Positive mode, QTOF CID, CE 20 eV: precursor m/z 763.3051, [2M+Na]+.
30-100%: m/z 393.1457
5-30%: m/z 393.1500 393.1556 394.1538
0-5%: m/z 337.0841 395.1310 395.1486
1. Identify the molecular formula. C17H26N2O5S
2. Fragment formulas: 393.1457 C17H26N2NaO5S+
3. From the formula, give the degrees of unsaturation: 6
